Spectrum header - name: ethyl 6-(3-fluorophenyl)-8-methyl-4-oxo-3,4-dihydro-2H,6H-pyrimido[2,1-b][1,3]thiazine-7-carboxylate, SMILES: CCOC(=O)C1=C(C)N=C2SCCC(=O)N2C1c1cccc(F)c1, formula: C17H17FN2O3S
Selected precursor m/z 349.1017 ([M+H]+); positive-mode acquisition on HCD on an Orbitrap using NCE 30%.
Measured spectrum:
m/z:55.0178 height:72, m/z:70.9948 height:9, m/z:77.0167 height:3, m/z:131.0272 height:32, m/z:147.0603 height:8, m/z:157.0065 height:11, m/z:173.0397 height:37, m/z:190.0662 height:10, m/z:191.0501 height:49, m/z:215.0616 height:10, m/z:219.0816 height:20, m/z:232.0228 height:5, m/z:233.0722 height:2, m/z:236.1082 height:9, m/z:249.0492 height:28, m/z:275.0650 height:2, m/z:295.0912 height:100, m/z:303.0599 height:37, m/z:321.0703 height:3, m/z:349.1014 height:55
